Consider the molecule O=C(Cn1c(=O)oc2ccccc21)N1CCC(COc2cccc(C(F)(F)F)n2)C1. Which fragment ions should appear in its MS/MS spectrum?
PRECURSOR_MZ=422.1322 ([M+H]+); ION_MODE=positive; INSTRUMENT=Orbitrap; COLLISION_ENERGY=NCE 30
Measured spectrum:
ABUNDANT (> 30 %): 84.080 148.039 176.034 | LESS ABUNDANT (5–30 %): 67.054 164.032 193.061 205.061 247.105 259.107 422.132 | LOW ABUNDANCE (≤ 5 %): 96.080
